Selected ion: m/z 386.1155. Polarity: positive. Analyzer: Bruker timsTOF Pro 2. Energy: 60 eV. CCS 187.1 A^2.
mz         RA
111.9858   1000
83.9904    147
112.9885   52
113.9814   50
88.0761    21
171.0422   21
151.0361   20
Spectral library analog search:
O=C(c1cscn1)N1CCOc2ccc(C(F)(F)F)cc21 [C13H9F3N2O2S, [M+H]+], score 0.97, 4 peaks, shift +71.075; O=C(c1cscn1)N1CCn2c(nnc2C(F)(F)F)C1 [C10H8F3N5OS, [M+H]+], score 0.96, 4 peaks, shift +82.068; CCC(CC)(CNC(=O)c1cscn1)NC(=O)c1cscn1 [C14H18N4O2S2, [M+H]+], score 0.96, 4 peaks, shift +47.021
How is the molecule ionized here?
[M+H]+
What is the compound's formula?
C17H18F3N3O2S
Compute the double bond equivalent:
9
2D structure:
O=C(NCC(c1ccc(C(F)(F)F)cc1)N1CCOCC1)c1cscn1
Annotated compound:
N-[2-(morpholin-4-yl)-2-[4-(trifluoromethyl)phenyl]ethyl]-1,3-thiazole-4-carboxamide
